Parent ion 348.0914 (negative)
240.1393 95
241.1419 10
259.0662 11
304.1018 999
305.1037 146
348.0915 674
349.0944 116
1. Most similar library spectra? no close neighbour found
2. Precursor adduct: [M-H]-
3. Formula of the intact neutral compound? C17H19NO5S
4. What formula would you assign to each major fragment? 304.1018 C16H18NO3S-
5. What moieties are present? carboxylic acid, methoxy, aniline nitrogen, sulfonamide, benzene ring
6. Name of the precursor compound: 2-[4-(2-methoxyethyl)benzenesulfonamido]-6-methylbenzoic acid
7. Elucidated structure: c1cc(C)c(C(=O)O)c(NS(=O)(=O)c2ccc(CCOC)cc2)c1
8. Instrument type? Bruker timsTOF Pro 2
9. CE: 20 eV
10. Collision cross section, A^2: 191.1
